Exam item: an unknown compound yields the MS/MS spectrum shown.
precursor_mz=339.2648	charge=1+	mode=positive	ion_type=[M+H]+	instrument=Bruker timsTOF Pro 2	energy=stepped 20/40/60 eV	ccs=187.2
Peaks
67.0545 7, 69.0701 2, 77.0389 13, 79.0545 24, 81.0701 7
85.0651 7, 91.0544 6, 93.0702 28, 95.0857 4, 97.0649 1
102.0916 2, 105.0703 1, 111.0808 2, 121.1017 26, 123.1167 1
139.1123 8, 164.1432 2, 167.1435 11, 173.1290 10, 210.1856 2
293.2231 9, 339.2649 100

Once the [M+H]+ adduct is accounted for, M = 339.2648 - 1.0073 = 338.2575 Da.
Note: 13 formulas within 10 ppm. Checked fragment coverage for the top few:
C19H34N2O3 +1.7 ppm, 98%
C17H31FN6 -5.6 ppm, 68%
C15H30N8O +9.7 ppm, 87%
The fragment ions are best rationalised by C19H34N2O3 (delta +1.7 ppm, RDBE 4).
Key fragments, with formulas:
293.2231 C17H29N2O2+, loss of ethanol (C2H6O)
173.1290 C8H17N2O2+, loss of C11H18O
167.1435 C11H19O+, loss of C8H16N2O2
121.1017 C9H13+, loss of C10H22N2O3
93.0702 C7H9+, loss of C12H26N2O3
79.0545 C6H7+, loss of C13H28N2O3
77.0389 C6H5+, loss of C13H30N2O3
Annotated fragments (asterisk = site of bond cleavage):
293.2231 *C1CC(N(C)CC(=O)NCC2CCOC2)C12CCCCC2
173.1290 *N(C)CC(=O)NCC1CCOC1
167.1435 *C1CC(OCC)C12CCCCC2
121.1017 *C1CC(*)C12CCCCC2
We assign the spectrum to 2-({3-ethoxyspiro[3.5]nonan-1-yl}(methyl)amino)-N-[(oxolan-3-yl)methyl]acetamide, formula C19H34N2O3, SMILES CCOC1CC(N(C)CC(=O)NCC2CCOC2)C12CCCCC2.
